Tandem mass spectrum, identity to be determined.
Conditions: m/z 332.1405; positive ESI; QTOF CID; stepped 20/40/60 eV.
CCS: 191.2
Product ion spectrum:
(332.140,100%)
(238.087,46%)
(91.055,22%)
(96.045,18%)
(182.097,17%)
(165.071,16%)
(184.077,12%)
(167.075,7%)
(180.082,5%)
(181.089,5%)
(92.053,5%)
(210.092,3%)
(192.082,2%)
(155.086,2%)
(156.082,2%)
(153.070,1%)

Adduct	[M+H]+
Fragments	238.087 C15H12NO2+, 182.097 C13H12N+, 181.089 C13H11N+, 180.082 C13H10N+, 91.055 C7H7+
Formula	C20H17N3O2
Smiles	O=C(Cc1ccccc1)Nc1cccc(C(=O)Nc2ccccn2)c1
